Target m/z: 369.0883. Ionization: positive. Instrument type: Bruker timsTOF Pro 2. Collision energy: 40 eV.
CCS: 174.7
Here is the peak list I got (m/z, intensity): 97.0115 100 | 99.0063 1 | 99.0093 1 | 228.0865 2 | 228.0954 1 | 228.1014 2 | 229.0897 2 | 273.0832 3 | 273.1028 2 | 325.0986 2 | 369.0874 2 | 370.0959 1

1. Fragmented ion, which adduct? [M+Na]+
2. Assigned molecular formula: C17H18N2O4S
3. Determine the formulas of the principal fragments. 273.0832 C12H14N2NaO4+; 97.0115 C5H5S+
4. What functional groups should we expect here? carboxylic acid, amide, pyridine, thiophene
5. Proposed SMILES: c1ccc(C(=O)O)nc1C(=O)N(Cc1cccs1)CC1CCCO1
